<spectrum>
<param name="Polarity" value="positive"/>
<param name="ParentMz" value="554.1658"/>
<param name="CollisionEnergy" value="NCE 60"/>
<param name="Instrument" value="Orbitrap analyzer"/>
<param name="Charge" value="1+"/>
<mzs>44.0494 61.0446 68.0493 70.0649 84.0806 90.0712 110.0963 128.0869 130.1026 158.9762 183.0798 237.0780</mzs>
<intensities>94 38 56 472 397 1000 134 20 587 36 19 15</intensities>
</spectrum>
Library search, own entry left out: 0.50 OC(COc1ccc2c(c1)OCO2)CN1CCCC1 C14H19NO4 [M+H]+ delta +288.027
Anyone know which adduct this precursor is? [M+H]+
Monoisotopic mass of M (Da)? 553.1587
Formulas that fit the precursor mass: C31H30Cl2FNO3 (-0.3 ppm), C21H32F5NO6S2 (-1.1 ppm), C17H30ClF2N5O11 (-2.4 ppm), C22H34ClF5NO3PS (-3.7 ppm); 288 CHNOPSFCl formulas within 5 ppm
Formula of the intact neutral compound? C31H30Cl2FNO3
Based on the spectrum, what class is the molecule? Diarylheptanoids / Linear diarylheptanoids
Can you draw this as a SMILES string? O=C(O)c1ccc2c(c1)CCCC(c1ccc(Cl)cc1Cl)=C2c1ccc(OC2CCN(CCCF)C2)cc1
Library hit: Amcenestrant
